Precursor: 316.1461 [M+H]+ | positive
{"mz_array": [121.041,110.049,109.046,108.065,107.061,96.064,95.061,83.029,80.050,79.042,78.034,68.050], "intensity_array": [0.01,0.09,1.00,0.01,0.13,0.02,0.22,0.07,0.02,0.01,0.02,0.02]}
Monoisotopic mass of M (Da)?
315.1383
Formula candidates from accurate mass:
C17H18FN3O2 (+1.6 ppm), C12H19ClFN7 (+4.4 ppm), C10H23FN3O5P (+9.2 ppm); 34 CHNOPSFCl formulas within 10 ppm
MolecularFormula:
C17H18FN3O2
MS2 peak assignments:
109.046 C7H6F+
Which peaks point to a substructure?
109.046 = fluorobenzyl
Please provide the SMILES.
CCC(C(=O)NCC(=O)Nc1cccnc1)c1ccc(F)cc1
MS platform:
Bruker timsTOF Pro 2
Collision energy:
60 eV
Collision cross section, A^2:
176.8
